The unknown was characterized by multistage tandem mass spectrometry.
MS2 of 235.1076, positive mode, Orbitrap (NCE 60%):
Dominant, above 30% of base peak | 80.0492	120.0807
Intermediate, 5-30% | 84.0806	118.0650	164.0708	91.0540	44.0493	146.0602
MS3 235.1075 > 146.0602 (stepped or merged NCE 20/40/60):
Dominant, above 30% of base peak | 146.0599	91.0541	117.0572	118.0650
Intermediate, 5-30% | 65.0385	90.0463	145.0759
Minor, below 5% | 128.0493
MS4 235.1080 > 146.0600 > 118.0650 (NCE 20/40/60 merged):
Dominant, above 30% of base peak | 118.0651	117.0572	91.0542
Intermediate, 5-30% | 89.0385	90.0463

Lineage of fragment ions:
C12H15N2O3+ -(C3H7NO2)-> C9H8NO+ -(CO)-> C8H8N+
Which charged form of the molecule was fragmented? [M+H]+
State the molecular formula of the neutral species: C12H14N2O3
SMILES: CCN1C(=O)CC(C(=O)O)C1c1cccnc1
